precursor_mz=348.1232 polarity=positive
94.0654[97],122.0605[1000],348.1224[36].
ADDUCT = [M+H]+
FORMULA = C16H18ClN5O2
PRECURSOR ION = C16H19ClN5O2+
SMILES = COc1ccc(CNC(=O)c2nc(N3CCCC3)ncc2Cl)cn1
NAME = 5-chloro-N-[(6-methoxypyridin-3-yl)methyl]-2-(pyrrolidin-1-yl)pyrimidine-4-carboxamide
INSTRUMENT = Bruker timsTOF Pro 2
COLLISION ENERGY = 20/40/60 eV combined
CCS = 186.5
